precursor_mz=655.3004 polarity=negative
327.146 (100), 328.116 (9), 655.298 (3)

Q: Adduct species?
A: [2M-H]-
Q: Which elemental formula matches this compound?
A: C17H20N4O3
Q: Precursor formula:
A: C34H39N8O6-
Q: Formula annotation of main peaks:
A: 327.146 C17H19N4O3-
Q: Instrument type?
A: Bruker timsTOF Pro 2
Q: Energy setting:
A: 20 eV
Q: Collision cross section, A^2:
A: 241.7
